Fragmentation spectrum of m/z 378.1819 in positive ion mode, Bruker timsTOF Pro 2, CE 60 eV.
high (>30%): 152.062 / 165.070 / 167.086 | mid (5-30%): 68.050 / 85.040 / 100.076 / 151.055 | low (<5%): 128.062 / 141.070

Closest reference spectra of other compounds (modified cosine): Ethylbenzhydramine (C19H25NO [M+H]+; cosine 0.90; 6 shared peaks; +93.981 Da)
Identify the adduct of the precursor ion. [M+H]+
What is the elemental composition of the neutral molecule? C22H23N3O3
Structural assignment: COC1CC(c2nnc(C)o2)N(C(=O)C(c2ccccc2)c2ccccc2)C1
